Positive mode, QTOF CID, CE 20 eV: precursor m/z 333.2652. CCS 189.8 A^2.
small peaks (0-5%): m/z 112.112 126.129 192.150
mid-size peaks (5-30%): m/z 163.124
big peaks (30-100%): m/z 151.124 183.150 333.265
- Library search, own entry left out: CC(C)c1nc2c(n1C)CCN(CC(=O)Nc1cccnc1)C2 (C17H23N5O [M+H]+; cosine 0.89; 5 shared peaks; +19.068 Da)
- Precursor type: [M+H]+
- Deduce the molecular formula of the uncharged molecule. C19H32N4O
- Structure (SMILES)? CC1CC(C)CN(C(=O)CN2CCc3c(nc(C(C)C)n3C)C2)C1
